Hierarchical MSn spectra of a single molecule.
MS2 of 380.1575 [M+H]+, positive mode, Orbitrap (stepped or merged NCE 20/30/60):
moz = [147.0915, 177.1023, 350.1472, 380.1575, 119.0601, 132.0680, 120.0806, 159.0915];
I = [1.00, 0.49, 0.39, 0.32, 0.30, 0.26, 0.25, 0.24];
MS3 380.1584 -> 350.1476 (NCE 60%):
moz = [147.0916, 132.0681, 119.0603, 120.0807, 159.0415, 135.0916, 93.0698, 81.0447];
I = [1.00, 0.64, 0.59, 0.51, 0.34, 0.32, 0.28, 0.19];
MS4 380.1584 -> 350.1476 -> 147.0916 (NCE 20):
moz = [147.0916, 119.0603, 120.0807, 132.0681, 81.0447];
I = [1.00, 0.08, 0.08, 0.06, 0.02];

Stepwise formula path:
C19H21F3N3O2+ -(CH2O)-> C18H19F3N3O+ -(C9H8F3NO)-> C9H11N2+
FORMULA	C19H20F3N3O2
SMILES	O=C(Cc1ccc(C(F)(F)F)cc1)N1CCc2[nH]cnc2C12CCOCC2
